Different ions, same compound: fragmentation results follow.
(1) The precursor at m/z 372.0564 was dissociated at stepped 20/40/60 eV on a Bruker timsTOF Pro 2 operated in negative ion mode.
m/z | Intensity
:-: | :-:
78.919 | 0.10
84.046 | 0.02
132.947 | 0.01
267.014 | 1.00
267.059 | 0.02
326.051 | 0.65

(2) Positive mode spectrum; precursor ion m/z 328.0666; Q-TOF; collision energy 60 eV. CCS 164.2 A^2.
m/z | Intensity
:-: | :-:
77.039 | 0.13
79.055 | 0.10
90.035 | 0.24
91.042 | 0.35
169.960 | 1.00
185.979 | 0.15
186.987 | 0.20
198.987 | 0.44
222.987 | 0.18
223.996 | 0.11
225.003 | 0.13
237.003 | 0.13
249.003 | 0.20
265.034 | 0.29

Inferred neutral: 327.0582 from 372.0564 as [M+HCOO]-, 327.0593 from 328.0666 as [M+H]+
FORMULA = C13H18BrN3O2
FRAGMENTS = from the [M+HCOO]- precursor, 326.051 C13H17BrN3O2-, 267.014 C11H12BrN2O-, 78.919 Br-
SMILES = Cc1cc(Br)cnc1N1CCCC(O)(CC(N)=O)C1
